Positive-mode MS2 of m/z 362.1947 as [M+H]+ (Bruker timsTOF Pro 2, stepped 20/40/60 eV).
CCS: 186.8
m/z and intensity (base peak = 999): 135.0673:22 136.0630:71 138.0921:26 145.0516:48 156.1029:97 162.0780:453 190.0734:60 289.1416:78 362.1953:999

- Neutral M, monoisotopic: 361.1862
- Possible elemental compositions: C21H28FNOS (-0.4 ppm), C11H26F3N7OS (+0.7 ppm), C18H26F3NO3 (+2.6 ppm), C16H23N7O3 (+3.3 ppm), C13H25ClFN9 (-8.6 ppm); 47 CHNOPSFCl formulas within 10 ppm
- Elemental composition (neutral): C16H23N7O3
- What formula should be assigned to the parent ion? C16H24N7O3+
- Assigned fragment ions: 289.1416 C13H17N6O2+; 190.0734 C8H8N5O+; 162.0780 C7H8N5+; 156.1029 C8H14NO2+; 136.0630 C5H6N5+
- Functional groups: amide; imidazole; pyrimidine
- Top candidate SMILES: CC(C(=O)NCC1CCC(C(=O)N(C)C)O1)n1cnc2c(N)ncnc21
